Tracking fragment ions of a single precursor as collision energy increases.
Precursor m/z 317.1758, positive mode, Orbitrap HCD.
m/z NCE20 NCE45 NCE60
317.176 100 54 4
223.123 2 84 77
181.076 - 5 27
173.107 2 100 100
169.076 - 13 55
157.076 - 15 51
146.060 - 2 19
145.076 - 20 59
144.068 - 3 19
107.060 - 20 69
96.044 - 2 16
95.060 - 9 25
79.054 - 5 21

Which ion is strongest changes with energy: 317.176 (C20H21N4+) at the low end, 173.107 (C11H13N2+) at the high end.
adduct: [M+H]+
fragments: 223.123 C15H15N2+; 181.076 C12H9N2+; 173.107 C11H13N2+; 169.076 C11H9N2+; 157.076 C10H9N2+; 145.076 C9H9N2+; 144.068 C9H8N2+; 107.060 C6H7N2+
formula: C20H20N4
smiles: c1ccc(N2CC3CCN(c4nccc5ccccc45)C3C2)nc1
